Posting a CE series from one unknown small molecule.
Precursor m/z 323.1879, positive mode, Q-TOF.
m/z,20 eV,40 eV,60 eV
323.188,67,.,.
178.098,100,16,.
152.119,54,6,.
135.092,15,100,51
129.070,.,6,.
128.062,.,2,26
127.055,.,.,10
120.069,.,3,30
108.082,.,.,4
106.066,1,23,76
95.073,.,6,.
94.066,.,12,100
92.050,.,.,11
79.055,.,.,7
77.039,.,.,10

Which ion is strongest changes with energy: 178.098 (C9H12N3O+) at the low end, 94.066 (C6H8N+) at the high end.
Q: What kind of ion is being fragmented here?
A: [M+H]+
Q: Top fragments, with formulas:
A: 178.098 C9H12N3O+, 152.119 C8H14N3+, 135.092 C8H11N2+, 128.062 C10H8+, 127.055 C10H7+, 120.069 C7H8N2+, 106.066 C7H8N+, 94.066 C6H8N+
Q: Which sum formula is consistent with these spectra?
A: C19H22N4O
Q: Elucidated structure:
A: CN(C)c1cccc(CNC(=O)NC2C3Cc4ccccc4C32)n1
